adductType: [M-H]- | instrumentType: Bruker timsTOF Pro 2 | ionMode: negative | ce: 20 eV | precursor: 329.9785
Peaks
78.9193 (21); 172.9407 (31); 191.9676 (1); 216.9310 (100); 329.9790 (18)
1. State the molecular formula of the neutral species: C12H11BrFNO4
2. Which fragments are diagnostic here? 78.9193 = bromide
3. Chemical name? 4-(2-bromo-5-fluorobenzoyl)morpholine-3-carboxylic acid
4. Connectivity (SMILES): O=C(O)C1COCCN1C(=O)c1cc(F)ccc1Br
